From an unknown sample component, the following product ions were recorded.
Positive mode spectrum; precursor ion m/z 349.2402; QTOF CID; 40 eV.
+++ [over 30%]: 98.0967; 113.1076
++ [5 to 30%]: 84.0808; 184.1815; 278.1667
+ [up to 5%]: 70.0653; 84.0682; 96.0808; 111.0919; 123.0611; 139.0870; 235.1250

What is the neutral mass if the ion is [M+H]+? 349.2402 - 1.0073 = 348.2329 Da.
Accurate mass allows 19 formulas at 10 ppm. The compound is C19H29FN4O (+1.1 ppm, 7 rings plus double bonds).
Can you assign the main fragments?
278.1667 C15H21FN3O+, loss of pyrrolidine (C4H9N)
184.1815 C10H22N3+, loss of C9H8FNO
113.1076 C6H13N2+, loss of C13H17FN2O
98.0967 C6H12N+, loss of C13H18FN3O
84.0808 C5H10N+, loss of C14H20FN3O
70.0653 C4H8N+, loss of C15H22FN3O; pyrrolinium (proline/pyrrolidine immonium)
Annotation: O=C(NCCc1ccc(F)cc1)N1CCN(CCN2CCCC2)CC1, C19H29FN4O
